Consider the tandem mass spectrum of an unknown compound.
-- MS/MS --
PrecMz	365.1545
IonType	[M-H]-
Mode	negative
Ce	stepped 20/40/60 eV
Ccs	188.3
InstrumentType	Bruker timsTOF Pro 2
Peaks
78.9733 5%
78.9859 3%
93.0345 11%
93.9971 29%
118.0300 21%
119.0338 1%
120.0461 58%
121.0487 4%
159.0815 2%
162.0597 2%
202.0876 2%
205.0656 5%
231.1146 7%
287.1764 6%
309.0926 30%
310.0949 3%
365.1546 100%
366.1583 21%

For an [M-H]- ion, the uncharged species has mass 365.1545 + 1.0073 = 366.1618 Da.
The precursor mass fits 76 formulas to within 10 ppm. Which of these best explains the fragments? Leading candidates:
C17H24FN4O2P -0.9 ppm, 84%
C18H26N2O4S +1.2 ppm, 89%
C12H27N6O3PS +4.0 ppm, 88%
C11H23FN8O3S +5.4 ppm, 89%
Equal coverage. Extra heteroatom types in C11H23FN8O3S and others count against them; C18H26N2O4S stands (+1.2 ppm, RDBE 7).
Proposed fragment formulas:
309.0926 C14H17N2O4S-, loss of C4H8
120.0461 C7H6NO-, loss of C11H19NO3S
118.0300 C7H4NO-, loss of C11H21NO3S
93.9971 CH4NO2S-, loss of C17H21NO2
93.0345 C6H5O-, loss of C12H20N2O3S
Which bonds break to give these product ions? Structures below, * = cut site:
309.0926 *Oc1ccccc1C(*)NC(=O)C1CCN(S(C)(=O)=O)CC1
93.9971 *N(*)S(C)(=O)=O
93.0345 *Oc1ccccc1*
The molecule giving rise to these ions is C1(C)(C)CC(NC(=O)C2CCN(S(C)(=O)=O)CC2)c2ccccc2O1 (C18H26N2O4S).
